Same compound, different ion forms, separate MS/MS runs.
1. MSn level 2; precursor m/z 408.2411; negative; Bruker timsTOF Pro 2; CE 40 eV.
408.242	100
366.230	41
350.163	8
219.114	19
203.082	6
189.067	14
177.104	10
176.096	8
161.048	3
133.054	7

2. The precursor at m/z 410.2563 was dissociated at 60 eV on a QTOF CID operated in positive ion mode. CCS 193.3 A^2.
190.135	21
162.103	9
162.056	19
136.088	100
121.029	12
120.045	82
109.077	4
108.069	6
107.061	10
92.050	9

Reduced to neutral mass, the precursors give 409.2484 from 408.2411 as [M-H]-, 409.2490 from 410.2563 as [M+H]+.
Q: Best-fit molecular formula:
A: C23H31N5O2
Q: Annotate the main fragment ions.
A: from the [M-H]- precursor, 366.230 C21H28N5O-; 350.163 C19H20N5O2-; 219.114 C12H15N2O2-; 189.067 C10H9N2O2-; 177.104 C10H13N2O-
Q: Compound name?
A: N-[1-(2,6-dimethylpyrimidin-4-yl)piperidin-4-yl]-4-acetamido-N-propylbenzamide
Q: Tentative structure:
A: CCCN(C(=O)c1ccc(NC(C)=O)cc1)C1CCN(c2cc(C)nc(C)n2)CC1
